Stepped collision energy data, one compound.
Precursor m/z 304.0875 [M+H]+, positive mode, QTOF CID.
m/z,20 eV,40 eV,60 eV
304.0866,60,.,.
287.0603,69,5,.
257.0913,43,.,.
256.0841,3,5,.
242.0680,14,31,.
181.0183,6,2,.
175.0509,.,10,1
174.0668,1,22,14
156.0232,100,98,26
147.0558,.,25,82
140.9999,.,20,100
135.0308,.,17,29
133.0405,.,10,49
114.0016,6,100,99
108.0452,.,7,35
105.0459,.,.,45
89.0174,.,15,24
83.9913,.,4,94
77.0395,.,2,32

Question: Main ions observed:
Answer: 287.0603 C13H11N4O2S+; 257.0913 C12H11N5O2+; 242.0680 C11H8N5O2+; 175.0509 C9H7N2O2+; 147.0558 C8H7N2O+; 135.0308 C5H3N4O+; 133.0405 C7H5N2O+; 77.0395 C6H5+
Question: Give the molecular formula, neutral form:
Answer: C13H13N5O2S
Question: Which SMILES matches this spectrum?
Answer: COc1ccc(-c2noc(-c3c(SC)n[nH]c3N)n2)cc1
